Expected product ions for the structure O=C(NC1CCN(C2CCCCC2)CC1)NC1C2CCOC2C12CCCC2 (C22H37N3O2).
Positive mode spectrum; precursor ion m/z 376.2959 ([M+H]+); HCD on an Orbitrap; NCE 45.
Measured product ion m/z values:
m/z 166.159 | ab 100 | annotation C11H20N+
m/z 209.165 | ab 64 | annotation C12H21N2O+
m/z 84.081 | ab 49 | annotation C5H10N+
m/z 127.087 | ab 31 | annotation C6H11N2O+
m/z 183.186 | ab 18 | annotation C11H23N2+
m/z 101.107 | ab 15 | annotation C5H13N2+
m/z 376.296 | ab 11 | annotation C22H38N3O2+
m/z 83.086 | ab 8 | annotation C6H11+
m/z 55.054 | ab 7 | annotation C4H7+
m/z 56.049 | ab 6 | annotation C3H6N+
m/z 277.191 | ab 5 | annotation C16H25N2O2+
m/z 151.112 | ab 4 | annotation C10H15O+
m/z 112.112 | ab 2 | annotation C7H14N+
